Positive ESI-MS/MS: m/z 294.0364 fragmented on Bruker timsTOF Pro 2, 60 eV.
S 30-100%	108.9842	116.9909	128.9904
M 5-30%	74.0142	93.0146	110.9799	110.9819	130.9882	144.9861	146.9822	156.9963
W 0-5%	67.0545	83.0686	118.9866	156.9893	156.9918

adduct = [M+H]+
neutral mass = 293.0289
fragments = 128.9904 C6H3ClF+; 108.9842 C6H2Cl+; 93.0146 C6H2F+
formula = C11H13ClFNO3S
groups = sulfonamide; benzene ring; aryl fluoride; aryl chloride
smiles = O=S(=O)(NCC1CCCO1)c1ccc(Cl)cc1F
